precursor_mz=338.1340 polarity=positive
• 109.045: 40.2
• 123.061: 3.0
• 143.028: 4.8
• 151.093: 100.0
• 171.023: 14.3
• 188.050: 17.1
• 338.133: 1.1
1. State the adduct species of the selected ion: [M+H]+
2. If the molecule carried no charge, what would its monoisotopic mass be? 337.1260
3. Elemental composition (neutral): C16H20FN3O2S
4. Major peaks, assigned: 151.093 C10H12F+, 143.028 C5H7N2OS+, 109.045 C7H6F+
5. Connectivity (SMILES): c1cc(F)ccc1C(NC(=O)CSCc1nc(C)no1)C(C)C
6. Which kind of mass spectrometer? Bruker timsTOF Pro 2
7. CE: 20 eV
8. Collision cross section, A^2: 179.7
